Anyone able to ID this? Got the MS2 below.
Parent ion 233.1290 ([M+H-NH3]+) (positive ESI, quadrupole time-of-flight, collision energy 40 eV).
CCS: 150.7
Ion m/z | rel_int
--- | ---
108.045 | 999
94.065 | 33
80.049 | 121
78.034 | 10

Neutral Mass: 249.1477
Fragments: 108.045 C6H6NO+; 94.065 C6H8N+; 80.049 C5H6N+
Formula: C13H19N3O2
Rdbe: 6
Groups: amide
Smiles: Cn1cccc1C(=O)N(CC(N)=O)C1CCCC1
